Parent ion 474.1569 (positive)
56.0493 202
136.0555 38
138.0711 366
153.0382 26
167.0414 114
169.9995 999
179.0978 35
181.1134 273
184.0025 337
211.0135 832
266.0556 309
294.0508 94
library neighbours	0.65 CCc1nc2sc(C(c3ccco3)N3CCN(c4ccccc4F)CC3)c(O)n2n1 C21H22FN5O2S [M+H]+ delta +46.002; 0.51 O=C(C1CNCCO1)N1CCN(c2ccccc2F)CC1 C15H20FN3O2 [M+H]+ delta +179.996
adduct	[M+H]+
candidate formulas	C23H22F3N5OS (-0.2 ppm), C13H23F3N9O5P (-3.3 ppm), C19H24F5NO7 (+4.9 ppm); 144 CHNOPSFCl formulas within 5 ppm
formula	C23H22F3N5OS
precursor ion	C23H23F3N5OS+
fragments	294.0508 C13H10F2N3OS+; 266.0556 C12H10F2N3S+; 181.1134 C10H14FN2+; 138.0711 C8H9FN+; 56.0493 C3H6N+
smiles	C1CN(c2ccc(F)cc2)CCN1C(c1ccc(F)c(F)c1)c1sc2nc(CC)nn2c1O
instrument	Orbitrap ID-X
collision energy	60% (normalized)
